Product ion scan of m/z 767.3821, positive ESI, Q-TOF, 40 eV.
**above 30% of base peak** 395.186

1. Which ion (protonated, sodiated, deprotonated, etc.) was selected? [2M+Na]+
2. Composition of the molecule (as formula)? C20H25FN4O2
3. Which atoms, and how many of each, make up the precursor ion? C40H50F2N8NaO4+
